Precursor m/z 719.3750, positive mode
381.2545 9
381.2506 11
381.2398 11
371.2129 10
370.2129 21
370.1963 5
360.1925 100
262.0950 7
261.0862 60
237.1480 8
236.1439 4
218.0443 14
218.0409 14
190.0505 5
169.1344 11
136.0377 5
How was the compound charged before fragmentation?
[2M+H]+
Neutral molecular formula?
C19H25N3O4
Determine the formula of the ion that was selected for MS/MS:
C38H51N6O8+
Hydrogen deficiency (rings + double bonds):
9
Structural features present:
amide, lactam, phenol, benzene ring
Resolved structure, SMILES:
CN1CC(C(=O)Nc2ccc(C(=O)NC3CCCCC3)c(O)c2)CC1=O
MS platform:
Bruker timsTOF Pro 2
Collision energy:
stepped 20/40/60 eV
CCS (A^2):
265.0
